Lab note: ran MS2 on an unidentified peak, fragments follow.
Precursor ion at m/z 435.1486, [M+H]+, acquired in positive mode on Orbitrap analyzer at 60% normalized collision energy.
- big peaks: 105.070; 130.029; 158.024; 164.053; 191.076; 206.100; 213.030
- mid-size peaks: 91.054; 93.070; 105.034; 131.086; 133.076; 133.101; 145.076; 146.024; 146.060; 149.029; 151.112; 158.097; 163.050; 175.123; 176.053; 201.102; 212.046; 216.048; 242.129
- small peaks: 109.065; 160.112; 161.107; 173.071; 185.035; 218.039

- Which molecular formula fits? C23H22N4O3S
- Connectivity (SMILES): CSc1nc(Oc2cc(C)cc(C(C)C)c2)cc(-n2[nH]c(=O)c3ccccc3c2=O)n1
- Identify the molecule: 4-hydroxy-2-[6-(3-isopropyl-5-methylphenoxy)-2-(methylsulfanyl)-4-pyrimidinyl]-1(2H)-phthalazinone
